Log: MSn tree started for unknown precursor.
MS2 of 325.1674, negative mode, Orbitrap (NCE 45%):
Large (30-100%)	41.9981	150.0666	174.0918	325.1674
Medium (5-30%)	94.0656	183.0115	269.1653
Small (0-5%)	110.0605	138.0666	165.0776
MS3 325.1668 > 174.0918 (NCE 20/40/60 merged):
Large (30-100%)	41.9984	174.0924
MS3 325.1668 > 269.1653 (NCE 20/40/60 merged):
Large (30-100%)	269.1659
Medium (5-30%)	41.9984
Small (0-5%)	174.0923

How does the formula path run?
C18H21N4O2- -(C7H9N3O)-> C11H12NO-
C18H21N4O2- -(CN2O)-> C17H21N2O-
- Which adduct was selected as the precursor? [M-H]-
- Formula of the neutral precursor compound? C18H22N4O2
- Best-matching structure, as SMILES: O=C(c1ccc2c(c1)CCCC2)N1CCCCC1c1nc(=O)[nH][nH]1
